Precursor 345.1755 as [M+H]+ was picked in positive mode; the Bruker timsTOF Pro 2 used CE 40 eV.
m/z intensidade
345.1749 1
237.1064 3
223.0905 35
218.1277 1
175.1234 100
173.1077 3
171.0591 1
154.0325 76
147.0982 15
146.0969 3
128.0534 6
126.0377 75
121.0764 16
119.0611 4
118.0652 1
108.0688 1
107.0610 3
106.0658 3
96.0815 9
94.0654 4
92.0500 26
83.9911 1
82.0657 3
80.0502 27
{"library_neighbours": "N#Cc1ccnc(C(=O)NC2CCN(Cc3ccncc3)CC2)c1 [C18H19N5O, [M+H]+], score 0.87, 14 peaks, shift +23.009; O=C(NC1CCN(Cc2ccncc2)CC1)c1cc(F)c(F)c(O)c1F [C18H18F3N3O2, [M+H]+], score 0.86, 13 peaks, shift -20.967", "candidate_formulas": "C10H26ClFN8S (+2.5 ppm), C18H24N4OS (+3.3 ppm), C20H22F2N2O (-5.2 ppm), C20H25ClN2O (+7.8 ppm); 49 CHNOPSFCl formulas within 10 ppm", "formula": "C18H24N4OS", "smiles": "CCCc1ncc(C(=O)NC2CCN(Cc3ccncc3)CC2)s1"}
